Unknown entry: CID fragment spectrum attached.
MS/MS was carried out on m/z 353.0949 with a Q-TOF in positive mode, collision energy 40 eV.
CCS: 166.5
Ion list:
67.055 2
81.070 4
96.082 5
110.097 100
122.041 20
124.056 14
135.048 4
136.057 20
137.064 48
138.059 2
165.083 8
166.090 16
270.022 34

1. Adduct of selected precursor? [M+H]+
2. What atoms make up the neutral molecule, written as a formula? C14H16F4N2O2S
3. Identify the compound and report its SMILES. O=S(=O)(c1cc(F)ccc1NCCN1CC=CCC1)C(F)(F)F
